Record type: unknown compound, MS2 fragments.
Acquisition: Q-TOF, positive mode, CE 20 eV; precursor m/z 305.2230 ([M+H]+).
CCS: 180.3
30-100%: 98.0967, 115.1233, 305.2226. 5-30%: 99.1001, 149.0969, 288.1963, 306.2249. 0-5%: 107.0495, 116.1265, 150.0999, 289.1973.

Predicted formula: C18H28N2O2. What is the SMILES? CCCOc1ccc(CCC(=O)N2CCC(N)CC2C)cc1. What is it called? 1-(4-amino-2-methylpiperidin-1-yl)-3-(4-propoxyphenyl)propan-1-one.
